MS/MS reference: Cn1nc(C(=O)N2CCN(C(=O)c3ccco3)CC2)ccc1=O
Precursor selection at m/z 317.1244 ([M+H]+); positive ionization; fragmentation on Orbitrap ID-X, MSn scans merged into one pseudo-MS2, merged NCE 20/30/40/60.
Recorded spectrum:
# mz,Rel. Int.
43.0291,0.33
53.0386,0.17
95.0127,0.55
109.0395,0.13
137.0344,1.00
155.0450,0.26
317.1233,0.40
